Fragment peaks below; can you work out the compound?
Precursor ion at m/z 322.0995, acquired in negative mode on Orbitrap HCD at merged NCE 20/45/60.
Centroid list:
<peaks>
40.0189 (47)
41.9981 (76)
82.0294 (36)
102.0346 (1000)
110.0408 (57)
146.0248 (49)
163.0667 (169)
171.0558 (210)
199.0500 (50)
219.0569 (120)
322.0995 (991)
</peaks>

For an [M-H]- ion, the uncharged species has mass 322.0995 + 1.0073 = 323.1068 Da.
For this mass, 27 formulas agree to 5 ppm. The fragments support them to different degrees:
C8H12F3N9O2 +0.5 ppm, 100%
C18H14FN3O2 -0.7 ppm, 100%
C15H15F2N3O3 -4.2 ppm, 100%
Tied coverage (C18H14FN3O2 / C8H12F3N9O2). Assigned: C18H14FN3O2 | -0.7 ppm | RDBE 13
Consistent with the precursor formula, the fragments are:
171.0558 C10H7N2O-, loss of C8H6FNO
163.0667 C9H8FN2-, loss of C9H5NO2
110.0408 C6H5FN-, loss of C12H8N2O2
102.0346 C7H4N-, loss of C11H9FN2O2
41.9981 CNO-, loss of C17H13FN2O; cyanate
Taken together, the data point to N#Cc1ccc(C(=O)NC2CCN(c3ccc(F)cc3)C2=O)cc1 (C18H14FN3O2).
